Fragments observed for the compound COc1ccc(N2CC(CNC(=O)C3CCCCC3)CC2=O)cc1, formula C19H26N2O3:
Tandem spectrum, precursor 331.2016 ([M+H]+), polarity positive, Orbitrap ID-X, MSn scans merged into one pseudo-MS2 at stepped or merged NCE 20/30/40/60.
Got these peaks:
STRONG: m/z 98.0599; 108.0443; 123.0677; 204.1019; 221.1287
MEDIUM: m/z 55.0178; 55.0540; 80.0493; 83.0851; 122.0599; 136.0756; 331.2039
WEAK: m/z 44.0495; 53.0385; 124.0755; 160.0756; 174.0914; 222.1108
